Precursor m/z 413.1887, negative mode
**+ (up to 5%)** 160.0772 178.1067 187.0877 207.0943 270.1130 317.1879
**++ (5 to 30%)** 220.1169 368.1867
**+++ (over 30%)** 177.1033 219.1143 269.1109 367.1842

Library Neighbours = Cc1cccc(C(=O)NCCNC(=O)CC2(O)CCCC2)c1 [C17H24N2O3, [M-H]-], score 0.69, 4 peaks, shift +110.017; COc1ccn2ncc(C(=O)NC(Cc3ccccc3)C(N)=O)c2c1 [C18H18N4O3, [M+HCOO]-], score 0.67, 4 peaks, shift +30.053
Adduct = [M+HCOO]-
Candidate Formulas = C16H31Cl2FN4 (-1.3 ppm), C19H26F2N2O3 (-1.8 ppm), C19H29ClF4 (+3.0 ppm), C18H21FN8 (+8.6 ppm); 55 CHNOPSFCl formulas within 10 ppm
Formula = C19H26F2N2O3
Precursor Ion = C20H27F2N2O5-
Fragments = 367.1842 C19H25F2N2O3-; 269.1109 C13H15F2N2O2-; 219.1143 C12H15N2O2-
Groups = amide; alcohol; aniline nitrogen; benzene ring; pyrrolidine
Name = N-{1-[2-(difluoromethoxy)phenyl]pyrrolidin-3-yl}-2-(1-hydroxycyclohexyl)acetamide
Smiles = O=C(CC1(O)CCCCC1)NC1CCN(c2ccccc2OC(F)F)C1
Instrument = Bruker timsTOF Pro 2
Collision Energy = stepped 20/40/60 eV
Ccs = 193.9
